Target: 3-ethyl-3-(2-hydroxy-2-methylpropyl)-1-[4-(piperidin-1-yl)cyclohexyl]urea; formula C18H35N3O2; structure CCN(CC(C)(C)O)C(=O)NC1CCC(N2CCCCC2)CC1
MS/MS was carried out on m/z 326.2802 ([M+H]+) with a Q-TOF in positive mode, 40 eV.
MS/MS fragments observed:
81.070 3 C6H9+
86.097 14 C5H12N+
98.097 3 C6H12N+
100.113 23 C6H14N+
126.092 5 C7H12NO+
144.103 5 C7H14NO2+
166.160 3 C11H20N+
183.186 3 C11H23N2+
209.166 100 C12H21N2O+
223.182 3 C13H23N2O+
308.271 5 C18H34N3O+
